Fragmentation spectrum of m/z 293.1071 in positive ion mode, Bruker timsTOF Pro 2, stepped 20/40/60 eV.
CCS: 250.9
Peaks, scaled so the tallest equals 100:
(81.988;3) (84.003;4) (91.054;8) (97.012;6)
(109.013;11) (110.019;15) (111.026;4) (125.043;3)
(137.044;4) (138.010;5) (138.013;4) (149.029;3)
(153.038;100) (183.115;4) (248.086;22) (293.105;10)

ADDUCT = [M+H]+
FORMULA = C13H16N4O2S
GROUPS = amide; thiophene; pyrazole
SMILES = C(N)(=O)Cn1cc(NC(=O)c2cc(C)c(CC)s2)cn1
